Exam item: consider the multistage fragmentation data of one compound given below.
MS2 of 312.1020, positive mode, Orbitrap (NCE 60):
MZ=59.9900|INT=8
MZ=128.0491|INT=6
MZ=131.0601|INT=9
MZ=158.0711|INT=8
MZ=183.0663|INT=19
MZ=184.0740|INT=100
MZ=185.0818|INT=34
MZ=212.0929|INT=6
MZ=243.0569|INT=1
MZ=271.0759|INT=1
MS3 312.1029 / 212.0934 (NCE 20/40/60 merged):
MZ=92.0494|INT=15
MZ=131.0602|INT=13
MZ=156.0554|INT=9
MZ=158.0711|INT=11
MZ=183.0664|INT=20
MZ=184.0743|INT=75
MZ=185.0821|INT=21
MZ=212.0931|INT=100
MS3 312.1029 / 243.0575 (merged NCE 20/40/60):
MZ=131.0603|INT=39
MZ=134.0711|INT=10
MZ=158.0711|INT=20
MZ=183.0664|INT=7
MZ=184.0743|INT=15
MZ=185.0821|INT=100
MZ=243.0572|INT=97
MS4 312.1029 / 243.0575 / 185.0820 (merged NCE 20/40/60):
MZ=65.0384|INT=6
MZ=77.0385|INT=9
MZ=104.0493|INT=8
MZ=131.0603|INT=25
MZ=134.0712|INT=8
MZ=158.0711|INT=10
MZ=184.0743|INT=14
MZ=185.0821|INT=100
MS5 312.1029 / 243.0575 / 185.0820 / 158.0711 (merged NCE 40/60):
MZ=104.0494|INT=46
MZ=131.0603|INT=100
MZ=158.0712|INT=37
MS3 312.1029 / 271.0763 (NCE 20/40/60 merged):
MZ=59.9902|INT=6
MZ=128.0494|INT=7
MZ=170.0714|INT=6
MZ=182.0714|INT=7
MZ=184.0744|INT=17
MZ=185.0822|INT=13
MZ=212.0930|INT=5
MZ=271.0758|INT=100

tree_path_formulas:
C14H14N7S+, minus C3H5N2 gives C11H9N5S+
C14H14N7S+, minus C2H3N gives C12H11N6S+
Q: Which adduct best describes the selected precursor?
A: [M+H]+
Q: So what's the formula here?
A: C14H13N7S
Q: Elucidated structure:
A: CC1=Nn2c(nnc2-c2cnn(-c3ccccc3)c2N)SC1
